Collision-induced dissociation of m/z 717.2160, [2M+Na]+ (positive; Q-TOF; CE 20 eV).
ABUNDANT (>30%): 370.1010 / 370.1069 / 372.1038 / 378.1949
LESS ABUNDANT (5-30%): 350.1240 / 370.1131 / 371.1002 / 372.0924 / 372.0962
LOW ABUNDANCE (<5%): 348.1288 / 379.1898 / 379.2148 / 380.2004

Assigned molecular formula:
C16H18ClN5O2
Calculate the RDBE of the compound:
10
